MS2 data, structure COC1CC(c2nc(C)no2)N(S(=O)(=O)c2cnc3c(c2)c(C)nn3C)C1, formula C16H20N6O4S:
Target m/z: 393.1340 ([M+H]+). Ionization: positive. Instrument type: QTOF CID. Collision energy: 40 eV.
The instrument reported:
**above 30% of base peak** 146.072 [C8H8N3+],210.034
**5-30%** 134.072 [C7H8N3+],162.067 [C8H8N3O+],174.078
**below 5%** 119.061 [C7H7N2+]
CCS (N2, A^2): 185.9
